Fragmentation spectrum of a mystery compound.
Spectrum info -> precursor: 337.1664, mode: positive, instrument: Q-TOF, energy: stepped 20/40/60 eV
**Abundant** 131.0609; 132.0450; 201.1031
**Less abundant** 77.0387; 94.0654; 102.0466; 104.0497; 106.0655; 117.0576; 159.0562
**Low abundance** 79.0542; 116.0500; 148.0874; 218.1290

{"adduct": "[M+H]+", "neutral_mass": "336.1586", "fragments": "201.1031 C12H13N2O+, 159.0562 C9H7N2O+, 132.0450 C8H6NO+, 131.0609 C8H7N2+, 106.0655 C7H8N+", "diagnostic_ions": "77.0387 = phenyl", "formula": "C19H20N4O2", "groups": "urea; benzene ring", "smiles": "CCCc1nc(C(NC(=O)Nc2ccccc2)c2ccccc2)no1"}
